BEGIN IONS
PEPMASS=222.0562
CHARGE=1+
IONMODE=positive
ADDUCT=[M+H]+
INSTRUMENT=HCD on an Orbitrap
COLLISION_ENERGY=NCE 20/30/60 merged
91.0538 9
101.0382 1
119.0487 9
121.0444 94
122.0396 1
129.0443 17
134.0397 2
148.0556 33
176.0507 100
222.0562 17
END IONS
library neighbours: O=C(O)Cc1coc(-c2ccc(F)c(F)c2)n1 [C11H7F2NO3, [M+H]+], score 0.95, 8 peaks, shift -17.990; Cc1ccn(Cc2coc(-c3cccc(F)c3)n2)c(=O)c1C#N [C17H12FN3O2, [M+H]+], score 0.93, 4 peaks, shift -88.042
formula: C11H8FNO3
precursor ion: C11H9FNO3+
groups: carboxylic acid, benzene ring, aryl fluoride
smiles: O=C(O)Cc1coc(-c2ccc(F)cc2)n1
